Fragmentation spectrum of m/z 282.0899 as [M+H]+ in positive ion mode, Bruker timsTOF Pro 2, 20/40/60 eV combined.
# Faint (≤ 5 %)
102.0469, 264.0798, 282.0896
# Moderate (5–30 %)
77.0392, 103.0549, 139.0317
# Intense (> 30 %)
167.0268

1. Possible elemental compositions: C9H13F2N3O5 (+1.1 ppm), C11H17ClFNO4 (-1.4 ppm), C14H16ClNO3 (+2.7 ppm), C12H15N3O3S (-2.8 ppm), C9H16ClF4NO2 (+7.3 ppm); 35 CHNOPSFCl formulas within 10 ppm
2. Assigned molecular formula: C14H16ClNO3
3. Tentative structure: Cc1cc(Cl)c(C(=O)NC2CC(C(=O)O)C2)cc1C
